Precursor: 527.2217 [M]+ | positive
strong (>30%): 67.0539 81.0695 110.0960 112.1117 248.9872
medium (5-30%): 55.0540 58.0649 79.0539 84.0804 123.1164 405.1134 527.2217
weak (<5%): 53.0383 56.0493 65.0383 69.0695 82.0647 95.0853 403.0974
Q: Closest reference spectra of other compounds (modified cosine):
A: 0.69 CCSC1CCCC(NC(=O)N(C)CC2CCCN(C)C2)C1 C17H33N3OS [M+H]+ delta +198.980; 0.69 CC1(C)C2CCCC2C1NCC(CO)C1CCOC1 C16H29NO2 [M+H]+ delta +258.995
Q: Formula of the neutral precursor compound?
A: C30H37Cl2N2O2+
Q: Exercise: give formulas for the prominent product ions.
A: 112.1117 C7H14N+; 110.0960 C7H12N+; 81.0695 C6H9+
Q: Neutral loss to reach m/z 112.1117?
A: C23H23Cl2NO2
Q: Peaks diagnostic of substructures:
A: 84.0804 = tetrahydropyridinium (piperidine type)
Q: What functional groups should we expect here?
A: amide; quaternary ammonium; benzene ring; piperidine; aryl chloride
Q: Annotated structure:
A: CC[N+]1(CC2=CCCCCCC2)CCC(NC(=O)C2c3cc(Cl)ccc3Oc3ccc(Cl)cc32)CC1
Q: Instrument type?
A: Orbitrap ID-X
Q: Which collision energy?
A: NCE 20/30/60 merged
